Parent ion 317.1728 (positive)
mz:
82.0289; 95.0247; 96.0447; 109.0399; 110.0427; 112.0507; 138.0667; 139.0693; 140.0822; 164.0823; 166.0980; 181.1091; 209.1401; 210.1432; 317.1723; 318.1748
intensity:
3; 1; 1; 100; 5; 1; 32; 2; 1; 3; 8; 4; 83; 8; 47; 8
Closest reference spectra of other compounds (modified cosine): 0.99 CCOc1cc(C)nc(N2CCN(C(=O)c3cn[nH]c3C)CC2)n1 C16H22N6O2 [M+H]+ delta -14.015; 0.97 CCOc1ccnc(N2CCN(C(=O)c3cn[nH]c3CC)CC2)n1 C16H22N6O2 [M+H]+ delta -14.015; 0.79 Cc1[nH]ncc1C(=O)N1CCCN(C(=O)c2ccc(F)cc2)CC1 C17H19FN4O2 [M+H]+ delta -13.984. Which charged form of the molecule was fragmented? [M+H]+. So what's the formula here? C15H20N6O2. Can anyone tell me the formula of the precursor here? C15H21N6O2+. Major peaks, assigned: 209.1401 C10H17N4O+; 181.1091 C8H13N4O+; 166.0980 C8H12N3O+; 138.0667 C6H8N3O+; 109.0399 C5H5N2O+. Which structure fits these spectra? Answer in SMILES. CCOc1ccnc(N2CCN(C(=O)c3cn[nH]c3C)CC2)n1. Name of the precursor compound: 4-ethoxy-2-[4-(5-methyl-1H-pyrazole-4-carbonyl)piperazin-1-yl]pyrimidine. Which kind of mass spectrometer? Bruker timsTOF Pro 2. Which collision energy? 20/40/60 eV combined.
